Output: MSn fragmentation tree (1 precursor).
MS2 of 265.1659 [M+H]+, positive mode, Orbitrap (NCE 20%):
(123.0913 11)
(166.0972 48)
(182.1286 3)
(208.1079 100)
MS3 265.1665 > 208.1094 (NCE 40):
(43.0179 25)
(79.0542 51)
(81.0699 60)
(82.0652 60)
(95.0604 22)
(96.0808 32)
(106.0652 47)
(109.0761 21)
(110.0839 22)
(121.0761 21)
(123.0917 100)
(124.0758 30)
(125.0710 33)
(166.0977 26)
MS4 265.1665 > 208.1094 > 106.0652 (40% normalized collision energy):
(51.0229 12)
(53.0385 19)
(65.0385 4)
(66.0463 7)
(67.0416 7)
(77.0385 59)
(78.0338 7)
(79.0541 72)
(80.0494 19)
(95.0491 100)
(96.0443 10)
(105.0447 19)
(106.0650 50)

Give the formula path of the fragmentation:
C13H21N4O2+ -(C3H7N)-> C10H14N3O2+ -(C3H6N2O2)-> C7H8N+
{"formula": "C13H20N4O2", "smiles": "Cc1nc(CC2CCN(C(=O)NC3CC3)CC2)no1"}
